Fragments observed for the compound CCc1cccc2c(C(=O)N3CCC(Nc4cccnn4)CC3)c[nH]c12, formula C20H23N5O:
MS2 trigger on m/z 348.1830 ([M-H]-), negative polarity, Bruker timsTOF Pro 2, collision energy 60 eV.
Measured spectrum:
199.0872 2 C12H11N2O-
177.1151 32 C9H13N4-
155.0367 3
146.0716 4 C8H8N3-
144.0813 8 C10H10N-
129.0586 4 C9H7N-
121.0764 3 C7H9N2-
120.0561 40 C6H6N3-
94.0414 100 C4H4N3-
93.0462 7 C5H5N2-
Ion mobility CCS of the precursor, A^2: 189.6
